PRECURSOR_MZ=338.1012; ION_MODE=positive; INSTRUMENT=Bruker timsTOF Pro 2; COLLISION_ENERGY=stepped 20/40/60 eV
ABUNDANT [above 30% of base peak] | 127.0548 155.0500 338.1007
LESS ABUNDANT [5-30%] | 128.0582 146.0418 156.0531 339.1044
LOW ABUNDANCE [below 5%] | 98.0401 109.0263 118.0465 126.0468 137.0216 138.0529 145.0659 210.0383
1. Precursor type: [M+H]+
2. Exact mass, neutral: 337.0926
3. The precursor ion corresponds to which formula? C17H15F3NO3+
4. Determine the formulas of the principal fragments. 210.0383 C7H7F3NO3+; 127.0548 C10H7+
5. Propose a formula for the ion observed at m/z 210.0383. C7H7F3NO3+
6. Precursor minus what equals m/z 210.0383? C10H8
7. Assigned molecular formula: C17H14F3NO3
8. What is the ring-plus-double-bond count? 10
9. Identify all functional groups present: carboxylic acid; amide; benzene ring; pyrrolidine; trifluoromethyl
10. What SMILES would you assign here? O=C(c1ccc2ccccc2c1)N1CCC(C(=O)O)(C(F)(F)F)C1
11. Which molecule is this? 1-(naphthalene-2-carbonyl)-3-(trifluoromethyl)pyrrolidine-3-carboxylic acid
